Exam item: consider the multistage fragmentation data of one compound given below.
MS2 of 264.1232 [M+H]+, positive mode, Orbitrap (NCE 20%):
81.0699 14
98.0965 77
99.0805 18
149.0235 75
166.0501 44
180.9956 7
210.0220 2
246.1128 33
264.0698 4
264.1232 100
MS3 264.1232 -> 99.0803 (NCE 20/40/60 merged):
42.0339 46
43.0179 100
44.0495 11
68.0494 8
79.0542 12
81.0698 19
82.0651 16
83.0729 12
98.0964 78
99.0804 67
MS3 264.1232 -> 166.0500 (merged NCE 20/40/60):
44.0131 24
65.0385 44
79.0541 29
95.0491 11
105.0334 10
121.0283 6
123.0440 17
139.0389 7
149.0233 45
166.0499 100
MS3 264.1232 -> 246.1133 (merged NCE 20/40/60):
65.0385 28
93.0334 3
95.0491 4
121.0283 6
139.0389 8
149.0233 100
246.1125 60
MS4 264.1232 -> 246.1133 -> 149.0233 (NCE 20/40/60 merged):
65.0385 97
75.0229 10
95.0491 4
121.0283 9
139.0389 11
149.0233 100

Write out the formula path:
C14H18NO4+ -(C8H7NO3)-> C6H11O+
C14H18NO4+ -(C6H10O)-> C8H8NO3+
C14H18NO4+ -(H2O)-> C14H16NO3+ -(C6H11N)-> C8H5O3+
formula: C14H17NO4
smiles: CC1(C)OCCC1NC(=O)c1ccc(C(=O)O)cc1
